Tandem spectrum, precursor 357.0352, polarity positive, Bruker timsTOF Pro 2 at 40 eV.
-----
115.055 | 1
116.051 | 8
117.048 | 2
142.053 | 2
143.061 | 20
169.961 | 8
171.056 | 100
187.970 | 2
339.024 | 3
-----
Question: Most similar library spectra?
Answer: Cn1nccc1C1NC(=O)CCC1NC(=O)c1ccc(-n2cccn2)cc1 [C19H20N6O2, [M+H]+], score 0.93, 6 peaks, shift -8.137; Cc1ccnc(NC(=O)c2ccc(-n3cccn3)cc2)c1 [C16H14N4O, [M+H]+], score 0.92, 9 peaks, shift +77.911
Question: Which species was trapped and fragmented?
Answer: [M+H]+
Question: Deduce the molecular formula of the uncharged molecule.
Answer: C16H13BrN4O
Question: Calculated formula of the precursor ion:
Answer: C16H14BrN4O+
Question: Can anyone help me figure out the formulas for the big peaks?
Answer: 171.056 C10H7N2O+; 169.961 C6H5BrN+; 143.061 C9H7N2+
Question: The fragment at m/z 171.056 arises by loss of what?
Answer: C6H7BrN2
Question: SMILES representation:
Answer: Cc1cc(Br)cnc1NC(=O)c1ccc(-n2cccn2)cc1
